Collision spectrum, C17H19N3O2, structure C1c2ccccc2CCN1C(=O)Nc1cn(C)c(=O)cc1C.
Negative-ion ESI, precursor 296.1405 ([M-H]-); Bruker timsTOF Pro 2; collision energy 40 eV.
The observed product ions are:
122.0488:1.00 [C6H6N2O-] 130.0686:0.07 [C9H8N-] 137.0735:0.51 [C7H9N2O-] 148.0286:0.28 [C7H4N2O2-] 163.0524:0.31 [C8H7N2O2-]
CCS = 177.5
